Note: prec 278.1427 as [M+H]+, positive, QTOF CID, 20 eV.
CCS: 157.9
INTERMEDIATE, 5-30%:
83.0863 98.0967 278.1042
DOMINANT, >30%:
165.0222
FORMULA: C12H23NO4S
FRAGMENTS: 165.0222 C5H9O4S+; 98.0967 C6H12N+; 83.0863 C6H11+
SMILES: COC(=O)C(C)CS(=O)(=O)N(C)C(C)C1(C)CC1
